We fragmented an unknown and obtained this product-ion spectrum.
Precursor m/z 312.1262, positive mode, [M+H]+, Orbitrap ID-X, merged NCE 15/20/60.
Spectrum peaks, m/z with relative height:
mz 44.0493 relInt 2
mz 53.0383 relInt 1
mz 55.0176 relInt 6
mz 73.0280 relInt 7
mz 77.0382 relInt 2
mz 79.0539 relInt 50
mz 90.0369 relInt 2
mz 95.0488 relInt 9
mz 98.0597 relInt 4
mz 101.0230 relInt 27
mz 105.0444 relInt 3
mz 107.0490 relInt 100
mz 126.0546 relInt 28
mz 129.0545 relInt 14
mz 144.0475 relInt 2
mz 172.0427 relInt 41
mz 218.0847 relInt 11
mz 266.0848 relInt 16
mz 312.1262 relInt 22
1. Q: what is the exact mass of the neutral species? 311.1191
2. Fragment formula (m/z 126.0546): C6H8NO2+
3. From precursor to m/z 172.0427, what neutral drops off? C8H12O2
4. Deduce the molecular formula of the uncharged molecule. C15H21NO4S
5. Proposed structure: CCOC(=O)CCC(=O)N1CCSC(c2ccco2)CC1
